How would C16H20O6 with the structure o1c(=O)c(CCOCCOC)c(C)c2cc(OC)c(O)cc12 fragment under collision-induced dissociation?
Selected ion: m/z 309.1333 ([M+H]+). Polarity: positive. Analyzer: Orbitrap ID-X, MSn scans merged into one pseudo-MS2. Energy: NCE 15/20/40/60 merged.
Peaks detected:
      mass/charge RelativeIntensity
-----------------------------------
          233.081               100
          190.062                15
          162.067                12
          218.057                10
          173.060                 9
          205.086                 7
          117.070                 6
          145.065                 5
          115.054                 5
          175.039                 4
           91.054                 4
           43.018                 4
          147.044                 3
          129.070                 3
          161.060                 3
